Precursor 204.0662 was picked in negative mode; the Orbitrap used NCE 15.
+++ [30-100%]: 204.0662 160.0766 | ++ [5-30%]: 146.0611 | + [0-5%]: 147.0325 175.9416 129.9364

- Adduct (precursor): [M-H]-
- Monoisotopic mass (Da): 205.0739
- Precursor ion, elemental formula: C11H10NO3-
- m/z 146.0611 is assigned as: C9H8NO-
- Neutral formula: C11H11NO3
- Rings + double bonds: 7
- What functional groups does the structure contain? carboxylic acid; methoxy; benzene ring; indole
- Tentative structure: COc1ccc2c(ccn2CC(=O)O)c1
